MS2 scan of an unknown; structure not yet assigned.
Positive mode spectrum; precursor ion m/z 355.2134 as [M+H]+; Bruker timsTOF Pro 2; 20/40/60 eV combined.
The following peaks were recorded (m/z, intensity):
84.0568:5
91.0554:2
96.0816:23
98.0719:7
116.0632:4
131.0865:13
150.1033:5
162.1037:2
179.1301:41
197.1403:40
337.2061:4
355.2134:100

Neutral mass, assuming [M+H]+: 355.2134 - 1.0073 = 354.2061 Da.
Considering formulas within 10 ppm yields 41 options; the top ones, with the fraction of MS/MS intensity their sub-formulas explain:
C20H26N4O2 +1.5 ppm, 100%
C17H27FN4O3 -1.7 ppm, 100%
C13H23FN10O +5.9 ppm, 100%
Rather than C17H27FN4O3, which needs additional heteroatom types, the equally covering C20H26N4O2 is selected (+1.5 ppm, RDBE 10).
Here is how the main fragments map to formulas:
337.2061 C20H25N4O+, loss of water (H2O)
197.1403 C9H17N4O+, loss of C11H10O
179.1301 C9H15N4+, loss of C11H12O2
150.1033 C8H12N3+, loss of C12H15NO2
131.0865 C10H11+, loss of C10H16N4O2
116.0632 C9H8+, loss of C11H19N4O2
98.0719 C4H8N3+, loss of C16H19NO2
96.0816 C6H10N+, loss of C14H17N3O2
84.0568 C3H6N3+, loss of C17H21NO2
Which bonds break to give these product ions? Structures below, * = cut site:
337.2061 *C1(Cc2nncn2C)CCCN(C(=O)Cc2cccc(C3CC3)c2)C1
197.1403 *N1CCCC(O)(Cc2nncn2C)C1
179.1301 *N1CCCC(*)(Cc2nncn2C)C1
131.0865 *Cc1cccc(C2CC2)c1
Final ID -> Cn1cnnc1CC1(O)CCCN(C(=O)Cc2cccc(C3CC3)c2)C1 | C20H26N4O2
